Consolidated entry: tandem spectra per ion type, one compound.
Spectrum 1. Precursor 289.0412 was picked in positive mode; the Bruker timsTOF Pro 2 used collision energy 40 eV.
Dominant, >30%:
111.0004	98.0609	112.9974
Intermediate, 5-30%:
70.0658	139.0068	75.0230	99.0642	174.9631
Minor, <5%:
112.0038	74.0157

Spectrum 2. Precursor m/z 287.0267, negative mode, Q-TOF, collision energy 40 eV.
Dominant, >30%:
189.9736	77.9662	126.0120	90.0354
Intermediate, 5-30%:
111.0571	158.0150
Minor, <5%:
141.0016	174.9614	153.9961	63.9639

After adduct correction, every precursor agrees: 288.0339 from 289.0412 as [M+H]+, 288.0340 from 287.0267 as [M-H]-.
formula: C11H13ClN2O3S
fragments: from the [M-H]- precursor, 189.9736 C6H5ClNO2S-; 158.0150 C5H6N2O2S-; 141.0016 C6H5O2S-; 111.0571 C5H7N2O-; 77.9662 NO2S-
smiles: CN1CC(NS(=O)(=O)c2ccccc2Cl)CC1=O
